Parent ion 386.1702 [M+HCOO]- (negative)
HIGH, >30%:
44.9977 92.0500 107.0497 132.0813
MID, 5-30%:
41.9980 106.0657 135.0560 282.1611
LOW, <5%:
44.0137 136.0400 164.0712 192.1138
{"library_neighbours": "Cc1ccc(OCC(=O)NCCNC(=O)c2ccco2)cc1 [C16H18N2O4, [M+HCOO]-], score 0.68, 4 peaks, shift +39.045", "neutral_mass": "341.1739", "formula": "C19H23N3O3", "precursor_ion": "C20H24N3O5-", "groups": "amide, benzene ring, pyridine", "smiles": "Cc1cccc(OCC(=O)NCCCNC(=O)c2ccc(C)nc2)c1", "instrument": "Orbitrap ID-X", "collision_energy": "NCE 60%"}
